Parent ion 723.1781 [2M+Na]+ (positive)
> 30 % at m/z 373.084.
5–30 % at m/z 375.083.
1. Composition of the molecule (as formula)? C16H18N2O5S
2. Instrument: Bruker timsTOF Pro 2
3. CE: 20 eV
4. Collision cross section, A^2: 258.7
